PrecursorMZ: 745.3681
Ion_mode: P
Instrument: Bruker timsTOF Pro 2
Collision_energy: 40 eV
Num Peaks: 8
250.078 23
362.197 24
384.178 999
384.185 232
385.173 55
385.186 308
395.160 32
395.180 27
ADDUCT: [2M+Na]+
NEUTRAL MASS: 361.1903
FORMULA: C21H23N5O
PRECURSOR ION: C42H46N10NaO2+
FRAGMENTS: 384.178 C21H23N5NaO+
SMILES: Cc1c(NC(=O)N2CCC(Nc3ccccc3)C2)cnn1-c1ccccc1
